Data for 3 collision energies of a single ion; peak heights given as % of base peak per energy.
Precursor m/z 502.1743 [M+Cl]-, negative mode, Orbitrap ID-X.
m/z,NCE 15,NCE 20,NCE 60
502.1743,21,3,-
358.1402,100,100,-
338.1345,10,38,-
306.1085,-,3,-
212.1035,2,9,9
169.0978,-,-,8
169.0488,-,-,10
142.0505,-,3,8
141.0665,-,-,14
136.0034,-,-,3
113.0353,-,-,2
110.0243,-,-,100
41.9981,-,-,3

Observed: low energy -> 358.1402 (C18H20N3O5-) base peak; high energy -> 110.0243 (C5H4NO2-) base peak.
FORMULA	C22H30FN3O7
SMILES	COC(=O)CC(NC(=O)C(C)NC(=O)C(NC(=O)OCc1ccccc1)C(C)C)C(=O)CF
